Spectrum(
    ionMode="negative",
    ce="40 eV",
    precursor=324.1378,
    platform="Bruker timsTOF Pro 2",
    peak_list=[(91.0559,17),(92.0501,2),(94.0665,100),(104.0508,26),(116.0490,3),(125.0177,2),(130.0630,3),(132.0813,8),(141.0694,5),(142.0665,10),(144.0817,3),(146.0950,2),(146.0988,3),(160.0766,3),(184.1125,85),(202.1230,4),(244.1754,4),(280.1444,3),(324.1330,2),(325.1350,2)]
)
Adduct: [M-H]-
Neutral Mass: 325.1445
Precursor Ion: C17H23ClNO3-
Formula: C17H24ClNO3
Rdbe: 6
Smiles: CCCOC1CCCN(Cc2cc(C(=O)O)ccc2Cl)CC1
